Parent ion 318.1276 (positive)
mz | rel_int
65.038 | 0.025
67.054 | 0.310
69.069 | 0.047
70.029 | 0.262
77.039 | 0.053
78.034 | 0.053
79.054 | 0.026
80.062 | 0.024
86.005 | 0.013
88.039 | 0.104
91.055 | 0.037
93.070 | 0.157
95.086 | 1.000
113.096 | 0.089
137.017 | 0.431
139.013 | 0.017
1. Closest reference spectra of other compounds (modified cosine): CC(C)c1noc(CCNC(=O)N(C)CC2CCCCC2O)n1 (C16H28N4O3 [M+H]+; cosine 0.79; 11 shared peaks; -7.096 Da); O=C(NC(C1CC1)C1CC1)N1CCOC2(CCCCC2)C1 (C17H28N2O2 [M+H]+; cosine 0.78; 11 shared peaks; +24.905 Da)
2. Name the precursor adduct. [M+H]+
3. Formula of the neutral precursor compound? C16H19N3O2S
4. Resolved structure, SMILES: O=C(c1nc2cnccc2s1)N1CCOC2(CCCCC2)C1
5. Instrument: Bruker timsTOF Pro 2
6. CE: 60 eV
7. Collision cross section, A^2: 180.0
